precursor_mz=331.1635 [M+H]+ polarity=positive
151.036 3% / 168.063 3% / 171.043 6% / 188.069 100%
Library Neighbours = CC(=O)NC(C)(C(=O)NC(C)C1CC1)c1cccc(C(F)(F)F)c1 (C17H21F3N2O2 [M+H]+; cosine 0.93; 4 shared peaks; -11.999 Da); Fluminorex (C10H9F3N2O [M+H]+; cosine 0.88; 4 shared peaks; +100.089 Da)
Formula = C16H21F3N2O2
Fragments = 188.069 C9H9F3N+; 171.043 C9H6F3+
Smiles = CC(=O)NC(C)(C(=O)NCC(C)C)c1cccc(C(F)(F)F)c1
Instrument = Bruker timsTOF Pro 2
Collision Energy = 60 eV
Ccs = 173.7
